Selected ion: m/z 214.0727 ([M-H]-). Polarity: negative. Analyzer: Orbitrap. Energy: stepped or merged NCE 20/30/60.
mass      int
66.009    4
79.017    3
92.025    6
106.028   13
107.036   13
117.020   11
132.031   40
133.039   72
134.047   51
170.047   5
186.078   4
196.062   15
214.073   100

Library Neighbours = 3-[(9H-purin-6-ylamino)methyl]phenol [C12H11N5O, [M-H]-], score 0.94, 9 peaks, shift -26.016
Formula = C10H9N5O
Fragments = 196.062 C10H6N5-, 186.078 C9H8N5-, 134.047 C5H4N5-, 133.039 C5H3N5-, 132.031 C5H2N5-, 117.020 C5HN4-
Neutral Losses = H2O (water) to 196.062, CO (carbon monoxide) to 186.078
Class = Purines and purine derivatives
Np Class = Alkaloids > Pseudoalkaloids > Purine alkaloids
Smiles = c1coc(CNc2ncnc3nc[nH]c23)c1
Name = kinetin
Reported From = Oryza sativa, Cocos nucifera
